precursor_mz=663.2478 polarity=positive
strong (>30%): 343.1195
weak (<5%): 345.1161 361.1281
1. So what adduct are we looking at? [2M+Na]+
2. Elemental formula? C17H21ClN2O2
3. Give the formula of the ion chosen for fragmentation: C34H42Cl2N4NaO4+
4. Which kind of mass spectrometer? Bruker timsTOF Pro 2
5. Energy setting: stepped 20/40/60 eV
6. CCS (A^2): 252.6
